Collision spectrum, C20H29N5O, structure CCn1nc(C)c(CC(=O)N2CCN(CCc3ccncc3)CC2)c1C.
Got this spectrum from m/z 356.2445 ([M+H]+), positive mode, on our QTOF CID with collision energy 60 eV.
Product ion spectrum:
[137.108,100]
[109.077,80]
[99.092,7]
[165.102,6]
[70.066,4]
[68.050,3]
[82.065,3]
